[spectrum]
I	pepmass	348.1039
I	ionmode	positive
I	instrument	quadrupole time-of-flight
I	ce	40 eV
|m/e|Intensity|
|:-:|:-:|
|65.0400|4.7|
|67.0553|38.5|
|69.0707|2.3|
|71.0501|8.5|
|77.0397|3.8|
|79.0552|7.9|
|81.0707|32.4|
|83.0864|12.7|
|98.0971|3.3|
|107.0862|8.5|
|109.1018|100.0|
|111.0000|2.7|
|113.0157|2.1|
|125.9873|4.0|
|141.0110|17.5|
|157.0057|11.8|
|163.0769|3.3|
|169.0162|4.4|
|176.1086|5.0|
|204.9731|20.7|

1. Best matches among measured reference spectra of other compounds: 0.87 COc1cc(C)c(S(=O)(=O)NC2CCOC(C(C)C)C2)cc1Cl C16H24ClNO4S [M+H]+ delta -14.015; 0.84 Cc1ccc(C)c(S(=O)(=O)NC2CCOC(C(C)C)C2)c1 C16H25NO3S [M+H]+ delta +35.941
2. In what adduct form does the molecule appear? [M+H]+
3. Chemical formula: C15H22ClNO4S
4. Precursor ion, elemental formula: C15H23ClNO4S+
5. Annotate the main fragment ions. 204.9731 C7H6ClO3S+, 141.0110 C7H6ClO+, 109.1018 C8H13+, 107.0862 C8H11+, 83.0864 C6H11+, 81.0707 C6H9+, 71.0501 C4H7O+, 67.0553 C5H7+
6. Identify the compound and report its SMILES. COc1ccc(S(=O)(=O)NC2CCOC(C(C)C)C2)cc1Cl
7. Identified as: 3-chloro-4-methoxy-N-[2-(propan-2-yl)oxan-4-yl]benzene-1-sulfonamide
